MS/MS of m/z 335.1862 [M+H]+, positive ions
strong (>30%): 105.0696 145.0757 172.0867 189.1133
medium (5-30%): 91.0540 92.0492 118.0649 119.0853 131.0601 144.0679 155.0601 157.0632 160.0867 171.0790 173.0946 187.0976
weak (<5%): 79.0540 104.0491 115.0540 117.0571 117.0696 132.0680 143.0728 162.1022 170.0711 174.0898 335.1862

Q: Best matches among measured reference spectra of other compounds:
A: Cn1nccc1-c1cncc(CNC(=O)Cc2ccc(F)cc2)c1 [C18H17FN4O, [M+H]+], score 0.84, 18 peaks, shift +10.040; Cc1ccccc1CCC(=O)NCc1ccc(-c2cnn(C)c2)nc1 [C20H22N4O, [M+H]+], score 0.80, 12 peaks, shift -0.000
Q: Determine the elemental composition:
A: C20H22N4O
Q: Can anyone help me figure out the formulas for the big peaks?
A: 189.1133 C10H13N4+, 172.0867 C10H10N3+, 145.0757 C9H9N2+, 119.0853 C9H11+, 105.0696 C8H9+
Q: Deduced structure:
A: C(Cc1ccccc1C)C(=O)NCc1cncc(-c2ccnn2C)c1
Q: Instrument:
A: Orbitrap ID-X
Q: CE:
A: NCE 60%
